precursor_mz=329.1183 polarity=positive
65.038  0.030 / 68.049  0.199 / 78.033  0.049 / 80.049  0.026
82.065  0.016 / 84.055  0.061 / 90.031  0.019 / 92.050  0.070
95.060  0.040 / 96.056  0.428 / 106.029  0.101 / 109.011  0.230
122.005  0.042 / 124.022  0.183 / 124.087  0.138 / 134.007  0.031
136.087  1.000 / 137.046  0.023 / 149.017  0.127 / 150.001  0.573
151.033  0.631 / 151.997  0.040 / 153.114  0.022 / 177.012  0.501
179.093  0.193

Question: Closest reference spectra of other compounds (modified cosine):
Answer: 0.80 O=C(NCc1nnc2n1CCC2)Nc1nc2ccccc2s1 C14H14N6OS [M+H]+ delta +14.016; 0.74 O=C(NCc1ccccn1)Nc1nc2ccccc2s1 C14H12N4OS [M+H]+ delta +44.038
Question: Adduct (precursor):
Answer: [M+H]+
Question: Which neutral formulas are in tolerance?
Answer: C15H16N6OS (+1.2 ppm), C9H18F2N6O3S (-5.8 ppm), C15H21FN2OS2 (+9.4 ppm), C13H26Cl2N2OS (-10.0 ppm); 67 CHNOPSFCl formulas within 10 ppm
Question: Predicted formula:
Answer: C15H16N6OS
Question: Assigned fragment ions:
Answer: 179.093 C8H11N4O+, 177.012 C8H5N2OS+, 151.033 C7H7N2S+, 136.087 C7H10N3+, 96.056 C4H6N3+
Question: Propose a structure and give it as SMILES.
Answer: Cc1nnc(CNC(=O)Nc2nc3ccccc3s2)n1C1CC1
Question: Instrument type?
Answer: Bruker timsTOF Pro 2
Question: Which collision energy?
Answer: 60 eV
Question: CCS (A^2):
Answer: 178.9
